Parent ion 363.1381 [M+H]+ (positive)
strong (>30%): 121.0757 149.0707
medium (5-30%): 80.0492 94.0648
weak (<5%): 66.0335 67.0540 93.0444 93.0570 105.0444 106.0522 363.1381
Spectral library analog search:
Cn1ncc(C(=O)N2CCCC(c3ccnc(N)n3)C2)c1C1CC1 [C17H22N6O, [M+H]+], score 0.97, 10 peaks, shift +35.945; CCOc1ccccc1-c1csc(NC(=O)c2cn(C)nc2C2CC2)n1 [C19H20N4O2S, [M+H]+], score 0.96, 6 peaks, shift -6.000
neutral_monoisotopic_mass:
362.1310
MolecularFormula:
C18H20ClFN4O
Precursor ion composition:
C18H21ClFN4O+
For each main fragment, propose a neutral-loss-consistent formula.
149.0707 C8H9N2O+; 121.0757 C7H9N2+; 80.0492 C5H6N+
Identify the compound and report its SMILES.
c1(Cl)ccc(N2CCC(NC(=O)c3cnn(C)c3C3CC3)C2)cc1F
Which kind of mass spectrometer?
Orbitrap ID-X
Energy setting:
merged NCE 20/30/60
